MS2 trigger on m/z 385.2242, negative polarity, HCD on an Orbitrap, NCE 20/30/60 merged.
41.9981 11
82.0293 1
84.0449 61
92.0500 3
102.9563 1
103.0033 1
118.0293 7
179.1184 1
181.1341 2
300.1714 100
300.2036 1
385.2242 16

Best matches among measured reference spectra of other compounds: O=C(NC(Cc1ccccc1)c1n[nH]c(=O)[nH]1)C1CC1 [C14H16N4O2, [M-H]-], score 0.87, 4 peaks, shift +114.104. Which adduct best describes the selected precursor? [M-H]-. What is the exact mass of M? 386.2318. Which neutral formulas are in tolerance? C21H30N4O3 (-0.8 ppm), C20H38Cl2F2 (-1.0 ppm), C12H32FN8O3P (-1.1 ppm), C14H27FN10O2 (+3.2 ppm); 26 CHNOPSFCl formulas within 5 ppm. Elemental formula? C21H30N4O3. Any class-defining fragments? 41.9981 = cyanate. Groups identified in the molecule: amide, lactam, urea, benzene ring, piperidine. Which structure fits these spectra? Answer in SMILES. C1CCN(CCC(=O)N(C)CC2CCN(C(=O)Nc3ccccc3)CC2)C1=O.
